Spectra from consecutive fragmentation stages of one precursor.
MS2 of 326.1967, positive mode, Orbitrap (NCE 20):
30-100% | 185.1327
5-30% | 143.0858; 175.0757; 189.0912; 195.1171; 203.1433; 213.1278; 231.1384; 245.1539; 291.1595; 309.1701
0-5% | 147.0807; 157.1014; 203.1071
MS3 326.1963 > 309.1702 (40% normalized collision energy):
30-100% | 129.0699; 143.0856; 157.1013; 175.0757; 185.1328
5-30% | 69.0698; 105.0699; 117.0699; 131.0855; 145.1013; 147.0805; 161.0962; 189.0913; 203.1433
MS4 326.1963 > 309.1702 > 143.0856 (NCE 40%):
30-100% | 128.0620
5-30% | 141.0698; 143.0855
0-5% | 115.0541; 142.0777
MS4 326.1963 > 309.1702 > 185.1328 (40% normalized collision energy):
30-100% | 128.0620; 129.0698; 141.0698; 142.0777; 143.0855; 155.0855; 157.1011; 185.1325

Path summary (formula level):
C17H28NO5+ -(H3N)-> C17H25O5+ -(C6H14O5)-> C11H11+
C17H28NO5+ -(H3N)-> C17H25O5+ -(C3H8O5)-> C14H17+
Which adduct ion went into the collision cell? [M+NH4]+
Proposed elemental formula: C17H24O5
Compound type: Terpene lactones
Classify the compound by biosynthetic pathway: Terpenoids / Sesquiterpenoids / Germacrane sesquiterpenoids
Putative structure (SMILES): C=C1C(=O)OC2CC(C)=C(C(C)CCCOC(C)=O)C(O)C12
Identified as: Inulicin
